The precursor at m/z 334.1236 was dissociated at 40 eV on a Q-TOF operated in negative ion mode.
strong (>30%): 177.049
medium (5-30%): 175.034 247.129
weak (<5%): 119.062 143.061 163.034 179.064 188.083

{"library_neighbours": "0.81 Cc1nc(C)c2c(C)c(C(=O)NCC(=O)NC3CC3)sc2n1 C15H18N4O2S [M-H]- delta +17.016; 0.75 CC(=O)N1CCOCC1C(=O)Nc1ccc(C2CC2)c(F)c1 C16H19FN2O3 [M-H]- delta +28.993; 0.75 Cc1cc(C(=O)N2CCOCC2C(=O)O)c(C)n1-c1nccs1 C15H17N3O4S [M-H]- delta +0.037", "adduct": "[M-H]-", "candidate_formulas": "C16H21N3O3S (+1.5 ppm), C9H15F6N7 (+4.7 ppm), C9H18FN9O2S (+6.1 ppm), C12H17N9OS (+9.5 ppm); 58 CHNOPSFCl formulas within 10 ppm", "formula": "C16H21N3O3S", "precursor_ion": "C16H20N3O3S-", "fragments": "177.049 C9H9N2S-; 175.034 C9H7N2S-", "smiles": "CCCC(C)(NC(=O)c1sc2nc(C)nc(C)c2c1C)C(=O)O"}
